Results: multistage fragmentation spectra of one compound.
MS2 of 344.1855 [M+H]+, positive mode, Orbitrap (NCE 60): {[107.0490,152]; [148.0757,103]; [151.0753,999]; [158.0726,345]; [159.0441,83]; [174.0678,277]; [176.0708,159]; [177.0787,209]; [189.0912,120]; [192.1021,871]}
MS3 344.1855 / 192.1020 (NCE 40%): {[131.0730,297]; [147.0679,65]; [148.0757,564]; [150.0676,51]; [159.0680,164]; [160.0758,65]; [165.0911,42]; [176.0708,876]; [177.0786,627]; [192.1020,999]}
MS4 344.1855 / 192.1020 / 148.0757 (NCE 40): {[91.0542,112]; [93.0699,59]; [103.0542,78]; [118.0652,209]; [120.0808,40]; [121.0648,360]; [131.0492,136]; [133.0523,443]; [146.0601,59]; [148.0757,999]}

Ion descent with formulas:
C20H26NO4+, minus C9H12O2 gives C11H14NO2+, minus C2H4O gives C9H10NO+
What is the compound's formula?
C20H25NO4
Q: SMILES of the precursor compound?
COc1ccc(CC2NCCc3cc(OC)c(OC)cc32)cc1OC
Any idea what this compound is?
Tetrahydropapaverine
